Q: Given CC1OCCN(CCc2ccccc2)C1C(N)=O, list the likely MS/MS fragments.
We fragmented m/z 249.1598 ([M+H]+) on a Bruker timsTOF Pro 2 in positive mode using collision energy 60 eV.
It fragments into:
large [> 30 %] at m/z 77.0387,79.0543,103.0544,105.0700.
small [≤ 5 %] at m/z 98.0602.
